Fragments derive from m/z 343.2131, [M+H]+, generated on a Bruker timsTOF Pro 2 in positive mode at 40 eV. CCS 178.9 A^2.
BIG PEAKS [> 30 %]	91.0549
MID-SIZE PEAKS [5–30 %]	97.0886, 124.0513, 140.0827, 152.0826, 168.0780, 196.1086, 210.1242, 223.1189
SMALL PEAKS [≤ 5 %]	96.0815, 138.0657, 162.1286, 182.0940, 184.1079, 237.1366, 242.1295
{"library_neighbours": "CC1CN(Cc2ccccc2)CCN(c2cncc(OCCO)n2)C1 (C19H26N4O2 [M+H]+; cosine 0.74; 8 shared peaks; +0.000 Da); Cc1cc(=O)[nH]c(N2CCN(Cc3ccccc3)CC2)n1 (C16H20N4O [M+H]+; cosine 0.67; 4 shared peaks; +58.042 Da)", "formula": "C19H26N4O2", "precursor_ion": "C19H27N4O2+", "fragments": "152.0826 C7H10N3O+, 124.0513 C5H6N3O+, 91.0549 C7H7+", "smiles": "CC1CN(Cc2ccccc2)CCCN1c1cncc(OCCO)n1"}
